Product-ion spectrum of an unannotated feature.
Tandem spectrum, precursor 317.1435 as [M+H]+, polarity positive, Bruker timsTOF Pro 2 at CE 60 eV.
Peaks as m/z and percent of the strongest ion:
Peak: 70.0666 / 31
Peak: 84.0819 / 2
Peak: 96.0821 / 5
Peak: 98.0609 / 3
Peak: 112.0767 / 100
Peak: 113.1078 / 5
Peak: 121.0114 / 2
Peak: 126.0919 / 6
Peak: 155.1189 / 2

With [M+H]+ as the ion type, we get M = 317.1435 - 1.0073 = 316.1362.
Taking C16H20N4OS from the 42 candidates at 10 ppm (+1.4 ppm error, RDBE 9).
Interpreting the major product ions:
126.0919 C7H12NO+, loss of C9H9N3S
113.1078 C6H13N2+, loss of C10H8N2OS
112.0767 C6H10NO+, loss of C10H11N3S
98.0609 C5H8NO+, loss of C11H13N3S
96.0821 C6H10N+, loss of C10H11N3OS
70.0666 C4H8N+, loss of C12H13N3OS
Fragment-to-structure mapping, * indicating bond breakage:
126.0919 *CCC(CC*)NC(C)=O
113.1078 *CN1CCC(N*)CC1
96.0821 *CN1CCC(*)CC1
The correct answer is N-{1-[(5-phenyl-1,3,4-thiadiazol-2-yl)methyl]piperidin-4-yl}acetamide, C16H20N4OS, SMILES CC(=O)NC1CCN(Cc2nnc(-c3ccccc3)s2)CC1.
